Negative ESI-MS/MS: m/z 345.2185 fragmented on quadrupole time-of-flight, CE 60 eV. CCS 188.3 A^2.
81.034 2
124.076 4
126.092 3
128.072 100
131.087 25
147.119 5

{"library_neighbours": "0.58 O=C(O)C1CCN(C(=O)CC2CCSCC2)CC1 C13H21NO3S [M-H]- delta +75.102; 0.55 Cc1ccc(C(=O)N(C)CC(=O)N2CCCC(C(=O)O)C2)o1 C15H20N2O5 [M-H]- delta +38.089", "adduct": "[M-H]-", "formula": "C20H30N2O3", "fragments": "147.119 C11H15-; 131.087 C10H11-; 128.072 C6H10NO2-", "smiles": "CN(CC(=O)N1CCC(C(=O)O)CC1)Cc1ccc(C(C)(C)C)cc1"}
